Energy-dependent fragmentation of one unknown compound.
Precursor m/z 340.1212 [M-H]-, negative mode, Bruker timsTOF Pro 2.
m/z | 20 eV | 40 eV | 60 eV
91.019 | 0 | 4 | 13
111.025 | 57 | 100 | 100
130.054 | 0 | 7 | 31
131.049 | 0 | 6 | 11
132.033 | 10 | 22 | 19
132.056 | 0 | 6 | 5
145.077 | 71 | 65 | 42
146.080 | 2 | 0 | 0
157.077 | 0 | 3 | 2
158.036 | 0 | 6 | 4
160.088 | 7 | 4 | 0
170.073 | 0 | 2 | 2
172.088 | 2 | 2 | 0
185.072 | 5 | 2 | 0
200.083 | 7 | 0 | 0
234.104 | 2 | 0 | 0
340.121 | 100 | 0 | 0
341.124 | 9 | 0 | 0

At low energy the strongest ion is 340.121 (C17H15FN5O2-), but at high energy 111.025 (C6H4FO-) outgrows it.
Fragmentation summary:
111.025 C6H4FO-, 91.019 C6H3O-
Predicted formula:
C17H16FN5O2
Resolved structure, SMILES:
CCc1nnnn1-c1ccccc1NC(=O)COc1ccccc1F
Which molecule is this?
N-[2-(5-ethyl-1H-1,2,3,4-tetrazol-1-yl)phenyl]-2-(2-fluorophenoxy)acetamide
